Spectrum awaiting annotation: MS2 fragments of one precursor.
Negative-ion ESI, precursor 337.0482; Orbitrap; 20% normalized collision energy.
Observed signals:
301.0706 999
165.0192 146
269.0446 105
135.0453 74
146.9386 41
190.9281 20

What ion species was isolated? [M+Cl]-
Which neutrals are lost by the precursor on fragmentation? ClH (hydrogen chloride) to 301.0706
Elemental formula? C16H14O6
Molecule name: Blumeatin
In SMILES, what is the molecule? COc1cc(O)c2c(c1)OC(c1cc(O)cc(O)c1)CC2=O
